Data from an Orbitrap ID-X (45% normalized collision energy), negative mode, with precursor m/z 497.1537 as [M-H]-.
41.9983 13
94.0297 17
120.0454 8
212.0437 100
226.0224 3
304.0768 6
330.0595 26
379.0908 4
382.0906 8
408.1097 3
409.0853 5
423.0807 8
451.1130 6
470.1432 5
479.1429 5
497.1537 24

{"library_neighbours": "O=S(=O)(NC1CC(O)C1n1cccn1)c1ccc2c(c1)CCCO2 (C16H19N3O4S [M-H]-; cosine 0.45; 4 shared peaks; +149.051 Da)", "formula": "C24H21F3N6O3", "precursor_ion": "C24H20F3N6O3-", "diagnostic_ions": "41.9983 = cyanate", "smiles": "CCOCCn1cc(C(=O)Nc2ccc(-n3nc(-c4cccnc4)cc3C(F)(F)F)cn2)ccc1=O"}
